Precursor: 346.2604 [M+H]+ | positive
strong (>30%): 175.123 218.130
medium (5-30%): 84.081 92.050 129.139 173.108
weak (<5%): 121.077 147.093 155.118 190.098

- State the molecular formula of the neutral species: C19H31N5O
- Peak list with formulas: 218.130 C12H16N3O+; 175.123 C11H15N2+; 173.108 C11H13N2+
- The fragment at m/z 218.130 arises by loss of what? C7H16N2
- Compound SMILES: N1(C(=O)NC2CCN(Cc3ccncc3)CC2)CCC(CN(C)C)C1
- Which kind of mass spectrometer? Bruker timsTOF Pro 2
- Collision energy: 40 eV
- Collision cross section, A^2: 191.3
